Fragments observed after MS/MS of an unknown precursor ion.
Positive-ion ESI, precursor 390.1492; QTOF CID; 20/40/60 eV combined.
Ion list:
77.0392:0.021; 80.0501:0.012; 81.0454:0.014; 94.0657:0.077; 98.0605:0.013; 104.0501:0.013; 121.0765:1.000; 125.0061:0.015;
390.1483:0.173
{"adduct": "[M+H]+", "formula": "C19H23N3O4S", "smiles": "O=C(NC1CCCc2cn[nH]c21)C1(S(=O)(=O)c2ccccc2)CCOCC1", "name": "4-(benzenesulfonyl)-N-(4,5,6,7-tetrahydro-1H-indazol-7-yl)oxane-4-carboxamide"}
